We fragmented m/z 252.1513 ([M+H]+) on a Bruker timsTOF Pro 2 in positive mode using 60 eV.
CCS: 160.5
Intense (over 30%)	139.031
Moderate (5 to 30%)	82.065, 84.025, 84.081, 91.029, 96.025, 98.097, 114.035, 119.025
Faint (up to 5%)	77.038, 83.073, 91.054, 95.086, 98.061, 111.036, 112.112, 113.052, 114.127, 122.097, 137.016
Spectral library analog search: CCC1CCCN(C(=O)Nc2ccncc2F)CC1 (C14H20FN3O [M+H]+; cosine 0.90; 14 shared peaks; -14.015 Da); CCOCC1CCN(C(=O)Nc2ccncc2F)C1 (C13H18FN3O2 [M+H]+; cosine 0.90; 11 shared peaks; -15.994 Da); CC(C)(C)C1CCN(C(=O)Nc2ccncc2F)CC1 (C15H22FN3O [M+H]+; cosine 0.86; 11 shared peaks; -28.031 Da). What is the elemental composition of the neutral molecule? C13H18FN3O. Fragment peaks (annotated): 139.031 C6H4FN2O+; 119.025 C6H3N2O+; 112.112 C7H14N+; 98.097 C6H12N+; 96.025 C5H3FN+; 91.029 C5H3N2+; 84.081 C5H10N+; 82.065 C5H8N+. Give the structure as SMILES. CC1CCCN(C(=O)Nc2ccncc2F)CC1.
